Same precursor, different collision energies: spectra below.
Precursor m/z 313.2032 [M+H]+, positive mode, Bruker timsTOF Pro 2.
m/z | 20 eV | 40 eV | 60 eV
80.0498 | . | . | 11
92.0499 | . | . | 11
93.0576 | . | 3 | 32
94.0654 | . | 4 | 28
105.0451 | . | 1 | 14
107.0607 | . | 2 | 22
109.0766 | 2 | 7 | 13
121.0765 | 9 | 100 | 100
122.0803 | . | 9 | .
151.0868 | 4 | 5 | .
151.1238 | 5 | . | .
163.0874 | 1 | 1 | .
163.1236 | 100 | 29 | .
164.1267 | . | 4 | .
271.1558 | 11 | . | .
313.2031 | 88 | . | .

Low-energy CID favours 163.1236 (C10H15N2+), whereas high-energy CID favours 121.0765 (C7H9N2+).
- Note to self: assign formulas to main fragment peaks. 271.1558 C15H19N4O+; 163.1236 C10H15N2+; 121.0765 C7H9N2+; 109.0766 C6H9N2+; 107.0607 C6H7N2+; 105.0451 C6H5N2+; 94.0654 C6H8N+; 93.0576 C6H7N+
- Formula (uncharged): C18H24N4O
- Which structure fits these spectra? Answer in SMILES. c1(N(C)C(C)C)ccc(CNc2cccc(NC(C)=O)c2)cn1
- What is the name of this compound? N-{3-[({6-[methyl(propan-2-yl)amino]pyridin-3-yl}methyl)amino]phenyl}acetamide
